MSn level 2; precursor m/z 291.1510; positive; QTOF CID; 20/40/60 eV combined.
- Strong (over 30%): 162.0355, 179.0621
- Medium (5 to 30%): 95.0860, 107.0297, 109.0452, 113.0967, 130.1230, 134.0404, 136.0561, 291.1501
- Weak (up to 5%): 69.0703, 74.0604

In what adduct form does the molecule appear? [M+H]+. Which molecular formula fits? C16H19FN2O2. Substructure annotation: amide, benzene ring, indole, aryl fluoride. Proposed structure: CC1(C)CC(NC(=O)c2c[nH]c3cc(F)ccc23)CCO1.
